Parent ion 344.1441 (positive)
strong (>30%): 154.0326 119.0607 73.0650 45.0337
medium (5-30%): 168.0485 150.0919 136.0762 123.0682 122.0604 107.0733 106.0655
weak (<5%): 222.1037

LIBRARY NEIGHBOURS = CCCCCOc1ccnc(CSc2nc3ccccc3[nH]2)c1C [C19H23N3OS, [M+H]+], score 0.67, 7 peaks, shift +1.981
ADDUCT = [M+H]+
FORMULA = C18H21N3O2S
FRAGMENTS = 168.0485 C8H10NOS+; 154.0326 C7H8NOS+; 150.0919 C9H12NO+; 136.0762 C8H10NO+; 122.0604 C7H8NO+; 119.0607 C7H7N2+; 73.0650 C4H9O+; 45.0337 C2H5O+
CLASS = Organoheterocyclic compounds / Benzimidazoles
SMILES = COCCCOc1ccnc(CSc2nc3ccccc3[nH]2)c1C
INSTRUMENT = Orbitrap ID-X
COLLISION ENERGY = NCE 60
